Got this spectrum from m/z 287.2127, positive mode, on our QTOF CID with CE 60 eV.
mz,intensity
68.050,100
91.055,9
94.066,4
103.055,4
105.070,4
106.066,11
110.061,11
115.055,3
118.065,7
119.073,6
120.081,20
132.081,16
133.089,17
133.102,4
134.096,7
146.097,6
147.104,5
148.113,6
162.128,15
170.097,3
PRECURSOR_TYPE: [M+H]+
State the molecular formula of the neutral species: C18H26N2O
Annotate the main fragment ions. 162.128 C11H16N+, 133.089 C9H11N+, 132.081 C9H10N+, 110.061 C6H8NO+, 68.050 C4H6N+
Characteristic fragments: 91.055 = benzyl/tropylium
Anyone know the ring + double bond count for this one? 7
Resolved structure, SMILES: Cc1noc(C)c1CNc1ccc(C(C)C)cc1C(C)C
